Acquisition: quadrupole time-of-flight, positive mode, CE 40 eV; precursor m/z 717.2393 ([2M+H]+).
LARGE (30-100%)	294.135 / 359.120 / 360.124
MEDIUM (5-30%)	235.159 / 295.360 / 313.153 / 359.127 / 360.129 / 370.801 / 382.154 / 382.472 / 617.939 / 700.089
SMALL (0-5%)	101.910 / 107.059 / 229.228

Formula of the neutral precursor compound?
C16H20F2N2O3S
Molecular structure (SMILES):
NS(=O)(=O)c1cc(C)c(C)c(C(=O)N2CCC3(C)C(C2)C3(F)F)c1
